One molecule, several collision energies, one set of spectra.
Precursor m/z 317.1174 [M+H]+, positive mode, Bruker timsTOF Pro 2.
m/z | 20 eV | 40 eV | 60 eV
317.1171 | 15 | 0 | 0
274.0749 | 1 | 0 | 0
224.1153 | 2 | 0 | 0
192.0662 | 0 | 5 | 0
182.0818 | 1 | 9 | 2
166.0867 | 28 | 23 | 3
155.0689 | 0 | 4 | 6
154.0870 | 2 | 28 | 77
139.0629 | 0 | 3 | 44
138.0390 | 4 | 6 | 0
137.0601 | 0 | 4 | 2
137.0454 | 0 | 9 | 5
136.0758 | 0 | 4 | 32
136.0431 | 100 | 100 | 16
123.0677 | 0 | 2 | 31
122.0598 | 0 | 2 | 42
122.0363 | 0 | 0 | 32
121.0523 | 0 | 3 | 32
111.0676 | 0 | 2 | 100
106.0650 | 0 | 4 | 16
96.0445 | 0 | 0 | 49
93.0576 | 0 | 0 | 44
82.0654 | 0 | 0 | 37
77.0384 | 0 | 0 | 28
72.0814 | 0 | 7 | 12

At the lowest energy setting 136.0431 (C4H10NO2S+) is the base peak; at the highest, 111.0676 (C6H9NO+) is.
{"fragments": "166.0867 C9H12NO2+, 154.0870 C8H12NO2+, 139.0629 C7H9NO2+, 136.0758 C8H10NO+, 136.0431 C4H10NO2S+, 123.0677 C7H9NO+, 122.0598 C7H8NO+, 122.0363 C7H6O2+", "formula": "C13H20N2O5S", "name": "N-(3,5-dimethoxyphenyl)-2-(N-methylethanesulfonamido)acetamide", "smiles": "CCS(=O)(=O)N(C)CC(=O)Nc1cc(OC)cc(OC)c1"}
